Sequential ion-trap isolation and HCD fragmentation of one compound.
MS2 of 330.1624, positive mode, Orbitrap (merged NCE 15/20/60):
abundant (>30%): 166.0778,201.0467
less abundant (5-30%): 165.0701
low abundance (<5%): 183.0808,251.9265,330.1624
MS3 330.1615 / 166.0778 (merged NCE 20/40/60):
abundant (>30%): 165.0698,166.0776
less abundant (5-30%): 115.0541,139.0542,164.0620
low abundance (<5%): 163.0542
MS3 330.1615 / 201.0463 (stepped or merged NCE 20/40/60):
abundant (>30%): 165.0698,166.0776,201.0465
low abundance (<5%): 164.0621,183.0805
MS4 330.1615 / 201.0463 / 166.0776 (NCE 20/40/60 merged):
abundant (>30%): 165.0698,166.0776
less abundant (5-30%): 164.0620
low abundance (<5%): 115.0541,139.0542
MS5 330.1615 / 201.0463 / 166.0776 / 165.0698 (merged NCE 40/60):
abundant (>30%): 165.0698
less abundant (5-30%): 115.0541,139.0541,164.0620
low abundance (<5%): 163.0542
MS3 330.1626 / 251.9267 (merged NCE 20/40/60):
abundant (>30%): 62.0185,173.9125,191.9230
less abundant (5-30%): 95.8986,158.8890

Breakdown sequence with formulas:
C20H25ClNO+, minus C7H15ClNO gives C13H10+
C20H25ClNO+, minus C7H15NO gives C13H10Cl+, minus Cl gives C13H10+, minus H gives C13H9+
{"adduct": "[M+H]+", "formula": "C20H24ClNO", "class": "Diphenylmethanes", "name": "cloperastine", "smiles": "Clc1ccc(C(OCCN2CCCCC2)c2ccccc2)cc1"}
